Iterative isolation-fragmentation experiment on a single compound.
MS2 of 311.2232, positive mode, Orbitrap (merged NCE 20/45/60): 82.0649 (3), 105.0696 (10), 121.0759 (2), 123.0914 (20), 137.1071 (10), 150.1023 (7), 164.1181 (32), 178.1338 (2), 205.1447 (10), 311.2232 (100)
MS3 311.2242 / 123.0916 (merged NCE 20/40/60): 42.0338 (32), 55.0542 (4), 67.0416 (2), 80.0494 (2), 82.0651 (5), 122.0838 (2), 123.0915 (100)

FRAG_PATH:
C19H27N4+, minus C12H16N2 gives C7H11N2+
Ion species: [M+H]+. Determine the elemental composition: C19H26N4. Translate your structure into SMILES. Cc1nc(C)c(C)c(N2CCN(CCc3ccccc3)CC2)n1.
